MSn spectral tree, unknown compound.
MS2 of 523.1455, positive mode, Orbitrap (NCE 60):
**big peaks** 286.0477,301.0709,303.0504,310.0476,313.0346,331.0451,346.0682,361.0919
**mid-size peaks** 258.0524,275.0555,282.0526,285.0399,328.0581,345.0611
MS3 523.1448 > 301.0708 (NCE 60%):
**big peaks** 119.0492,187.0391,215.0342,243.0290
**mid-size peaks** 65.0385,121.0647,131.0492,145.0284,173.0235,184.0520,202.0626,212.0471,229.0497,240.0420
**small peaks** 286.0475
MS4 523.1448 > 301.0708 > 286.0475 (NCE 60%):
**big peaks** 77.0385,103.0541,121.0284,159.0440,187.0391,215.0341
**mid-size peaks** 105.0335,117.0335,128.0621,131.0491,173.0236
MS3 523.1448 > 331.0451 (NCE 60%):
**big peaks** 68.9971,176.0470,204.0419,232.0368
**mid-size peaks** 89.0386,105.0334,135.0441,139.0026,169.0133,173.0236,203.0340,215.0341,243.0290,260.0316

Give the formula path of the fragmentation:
C24H27O13+ -(C8H14O7)-> C16H13O6+ -(CH3)-> C15H10O6+
C24H27O13+ -(C8H16O5)-> C16H11O8+
Adduct: [M+H]+. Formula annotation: C24H26O13. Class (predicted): Isoflavonoids / Isoflavonoid O-glycosides. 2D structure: COc1cc(OC)c(-c2coc3cc(OC4OC(CO)C(O)C(O)C4O)c(OC)c(O)c3c2=O)cc1O.
